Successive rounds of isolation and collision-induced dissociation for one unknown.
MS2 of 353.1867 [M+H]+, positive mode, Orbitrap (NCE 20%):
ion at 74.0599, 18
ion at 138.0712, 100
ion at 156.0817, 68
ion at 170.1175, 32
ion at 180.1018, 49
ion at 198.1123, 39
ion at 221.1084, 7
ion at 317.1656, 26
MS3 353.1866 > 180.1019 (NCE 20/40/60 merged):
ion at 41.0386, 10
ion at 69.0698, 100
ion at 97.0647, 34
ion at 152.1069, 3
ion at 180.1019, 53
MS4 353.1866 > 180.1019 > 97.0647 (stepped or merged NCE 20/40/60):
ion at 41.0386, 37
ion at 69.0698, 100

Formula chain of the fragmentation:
C18H26FN2O4+ -(C8H12FNO2)-> C10H14NO2+ -(C4H5NO)-> C6H9O+
1. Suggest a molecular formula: C18H25FN2O4
2. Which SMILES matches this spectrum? CC(O)C(NC(=O)C1CCCC1)C(=O)NCC(O)c1ccccc1F
